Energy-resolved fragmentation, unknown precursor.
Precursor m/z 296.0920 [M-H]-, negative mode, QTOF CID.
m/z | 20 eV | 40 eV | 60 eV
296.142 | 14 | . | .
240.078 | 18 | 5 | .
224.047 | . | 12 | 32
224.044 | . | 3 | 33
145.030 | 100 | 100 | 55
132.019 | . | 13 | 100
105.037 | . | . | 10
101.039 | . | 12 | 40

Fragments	145.030 C9H5O2-, 101.039 C8H5-
Formula	C17H15NO4
Smiles	Cc1ccc(C(C)NC(=O)c2cc(=O)c3ccccc3o2)o1
